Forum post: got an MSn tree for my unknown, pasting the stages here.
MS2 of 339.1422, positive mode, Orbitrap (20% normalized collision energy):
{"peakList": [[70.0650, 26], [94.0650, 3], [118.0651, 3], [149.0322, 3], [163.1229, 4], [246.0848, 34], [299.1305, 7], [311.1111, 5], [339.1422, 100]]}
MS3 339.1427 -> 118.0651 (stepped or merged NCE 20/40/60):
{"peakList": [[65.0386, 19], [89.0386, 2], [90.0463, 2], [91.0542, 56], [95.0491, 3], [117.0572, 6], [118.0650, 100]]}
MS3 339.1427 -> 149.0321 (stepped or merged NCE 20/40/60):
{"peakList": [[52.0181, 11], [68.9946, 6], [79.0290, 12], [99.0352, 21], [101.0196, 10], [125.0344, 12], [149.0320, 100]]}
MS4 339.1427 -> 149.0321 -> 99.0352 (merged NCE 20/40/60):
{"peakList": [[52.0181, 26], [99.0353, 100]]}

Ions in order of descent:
C16H18F3N4O+ -(C8H10F3N3O)-> C8H8N+
C16H18F3N4O+ -(C11H14N2O)-> C5H4F3N2+ -(CF2)-> C4H4FN2+
adduct	[M+H]+
formula	C16H17F3N4O
smiles	O=C(Cn1ccc(C(F)(F)F)n1)N1CCC(Nc2ccccc2)C1
